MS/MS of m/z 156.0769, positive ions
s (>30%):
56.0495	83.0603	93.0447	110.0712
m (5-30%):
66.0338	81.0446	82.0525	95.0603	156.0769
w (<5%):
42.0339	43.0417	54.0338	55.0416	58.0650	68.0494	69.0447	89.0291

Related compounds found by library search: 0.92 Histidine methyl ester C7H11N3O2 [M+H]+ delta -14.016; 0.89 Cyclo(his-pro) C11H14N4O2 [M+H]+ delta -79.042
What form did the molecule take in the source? [M+H]+
Possible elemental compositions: C6H9N3O2 (+0.9 ppm)
Formula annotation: C6H9N3O2
Precursor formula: C6H10N3O2+
Which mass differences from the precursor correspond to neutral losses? CH2O2 (formic acid (or H2O + CO)) to 110.0712
So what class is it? Carboxylic acids and derivatives / Amino acids, peptides, and analogues
Pathway, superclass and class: Amino acids and Peptides / Small peptides
Predicted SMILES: NC(Cc1cnc[nH]1)C(=O)O
Compound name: L-histidine
Instrument: Orbitrap ID-X, MSn scans merged into one pseudo-MS2
CE: NCE 20/30/40/60 merged
